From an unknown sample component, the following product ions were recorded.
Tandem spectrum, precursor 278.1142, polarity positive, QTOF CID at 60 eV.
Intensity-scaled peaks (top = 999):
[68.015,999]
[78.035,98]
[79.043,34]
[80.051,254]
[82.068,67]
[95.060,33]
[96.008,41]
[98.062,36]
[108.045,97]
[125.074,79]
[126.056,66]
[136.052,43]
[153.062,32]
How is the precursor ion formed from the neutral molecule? [M+H]+. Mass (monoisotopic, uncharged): 277.1063. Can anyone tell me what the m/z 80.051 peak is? C5H6N+. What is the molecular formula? C13H15N3O4. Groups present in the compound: amide, imide. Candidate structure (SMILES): O=C(NCCN1C(=O)CCC1=O)c1conc1C1CC1.
